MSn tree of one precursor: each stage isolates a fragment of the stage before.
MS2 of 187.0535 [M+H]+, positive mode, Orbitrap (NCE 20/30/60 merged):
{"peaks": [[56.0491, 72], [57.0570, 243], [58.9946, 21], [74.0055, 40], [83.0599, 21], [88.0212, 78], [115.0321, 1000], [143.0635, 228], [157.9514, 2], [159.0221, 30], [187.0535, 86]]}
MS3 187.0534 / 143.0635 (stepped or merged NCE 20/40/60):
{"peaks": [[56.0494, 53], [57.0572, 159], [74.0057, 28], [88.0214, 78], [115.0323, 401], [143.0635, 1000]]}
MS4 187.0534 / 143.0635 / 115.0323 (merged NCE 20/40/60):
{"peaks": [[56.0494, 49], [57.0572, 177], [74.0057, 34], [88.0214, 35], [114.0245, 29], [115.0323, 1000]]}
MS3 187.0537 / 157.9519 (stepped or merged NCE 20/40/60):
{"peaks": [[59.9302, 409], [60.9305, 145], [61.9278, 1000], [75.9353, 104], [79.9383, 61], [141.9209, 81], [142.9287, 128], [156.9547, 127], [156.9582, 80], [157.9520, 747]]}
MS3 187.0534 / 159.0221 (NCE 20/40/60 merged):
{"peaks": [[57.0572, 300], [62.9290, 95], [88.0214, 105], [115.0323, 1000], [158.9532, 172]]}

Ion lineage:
C7H11N2O2S+, minus CO2 gives C6H11N2S+, minus C2H4 gives C4H7N2S+
C7H11N2O2S+, minus C2H4 gives C5H7N2O2S+
- Predicted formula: C7H10N2O2S
- What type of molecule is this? Azoles / Imidazoles
- SMILES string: CCOC(=O)n1ccn(C)c1=S
- What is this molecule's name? Carbimazole
